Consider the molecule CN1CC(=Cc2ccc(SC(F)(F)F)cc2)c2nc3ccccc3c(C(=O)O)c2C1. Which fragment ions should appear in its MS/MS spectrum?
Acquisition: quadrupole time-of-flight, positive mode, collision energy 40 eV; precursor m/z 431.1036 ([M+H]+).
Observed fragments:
HIGH:
240.0897
MID:
191.0147; 195.0909; 196.1006; 211.0627; 220.0408; 239.0820; 253.0901; 254.0956; 255.1052; 257.1200; 287.0777; 299.0939; 312.1250; 354.0562; 356.0714; 400.0619; 402.0768; 413.0921; 431.1041
Ion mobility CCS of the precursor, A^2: 206.1
